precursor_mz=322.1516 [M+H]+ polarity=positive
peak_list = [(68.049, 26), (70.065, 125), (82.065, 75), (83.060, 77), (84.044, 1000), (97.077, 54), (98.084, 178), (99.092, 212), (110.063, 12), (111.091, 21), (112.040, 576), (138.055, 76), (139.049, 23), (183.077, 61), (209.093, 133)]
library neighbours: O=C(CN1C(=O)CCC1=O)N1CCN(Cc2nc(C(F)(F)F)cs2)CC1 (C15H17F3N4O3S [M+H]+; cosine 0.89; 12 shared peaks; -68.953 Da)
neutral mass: 321.1437
formula: C14H19N5O4
fragments: 209.093 C10H13N2O3+, 112.040 C5H6NO2+, 99.092 C5H11N2+, 98.084 C5H10N2+, 84.044 C4H6NO+
diagnostic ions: 70.065 = pyrrolinium (proline/pyrrolidine immonium)
rdbe: 8
smiles: Cc1nc(CN2CCN(C(=O)CN3C(=O)CCC3=O)CC2)no1
instrument: Bruker timsTOF Pro 2
collision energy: 60 eV
ccs: 171.8
